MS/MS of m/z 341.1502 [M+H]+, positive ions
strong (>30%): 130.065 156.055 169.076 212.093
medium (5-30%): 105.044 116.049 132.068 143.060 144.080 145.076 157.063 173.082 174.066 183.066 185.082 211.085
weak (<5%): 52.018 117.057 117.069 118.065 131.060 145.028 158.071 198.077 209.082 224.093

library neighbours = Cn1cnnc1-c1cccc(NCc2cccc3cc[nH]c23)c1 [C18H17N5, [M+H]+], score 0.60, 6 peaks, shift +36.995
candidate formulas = C16H21FN2O5 (-1.5 ppm), C20H16N6 (-2.1 ppm), C9H21FN8O3S (-3.6 ppm), C17H25FN2S2 (-4.1 ppm); 28 CHNOPSFCl formulas within 5 ppm
formula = C20H16N6
diagnostic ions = 130.065 = indolylmethyl (quinolinium)
rdbe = 16
smiles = c1ccc(-c2ccnc3nc(CCc4c[nH]c5ccccc45)nn23)nc1
instrument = Orbitrap ID-X
collision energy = 60% (normalized)
